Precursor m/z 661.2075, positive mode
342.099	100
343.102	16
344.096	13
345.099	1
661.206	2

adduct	[2M+Na]+
formula	C16H18ClN3O2
instrument	Bruker timsTOF Pro 2
collision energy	20 eV
ccs	250.0
